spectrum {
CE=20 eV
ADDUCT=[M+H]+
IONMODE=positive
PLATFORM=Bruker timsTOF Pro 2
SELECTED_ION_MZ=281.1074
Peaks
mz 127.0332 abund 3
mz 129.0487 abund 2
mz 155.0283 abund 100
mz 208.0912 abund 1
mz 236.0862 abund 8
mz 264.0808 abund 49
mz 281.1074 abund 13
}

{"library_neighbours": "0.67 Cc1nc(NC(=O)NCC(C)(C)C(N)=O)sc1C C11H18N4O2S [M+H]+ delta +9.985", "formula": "C12H16N4O2S", "fragments": "264.0808 C12H14N3O2S+, 236.0862 C11H14N3OS+, 155.0283 C6H7N2OS+", "smiles": "CCNc1ncc(C(=O)N2CC3CC2(C(N)=O)C3)s1"}
